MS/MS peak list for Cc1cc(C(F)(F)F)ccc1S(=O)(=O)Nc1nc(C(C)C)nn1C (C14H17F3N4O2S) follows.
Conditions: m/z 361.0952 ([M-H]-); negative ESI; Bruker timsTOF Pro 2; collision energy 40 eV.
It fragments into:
138.0910:57 155.0313:12 159.0420:12[C8H6F3-] 199.0492:65 204.9939:100[C8H4F3OS-] 297.1330:25 345.0634:15[C13H12F3N4O2S-] 361.0947:36[C14H16F3N4O2S-]
CCS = 176.6
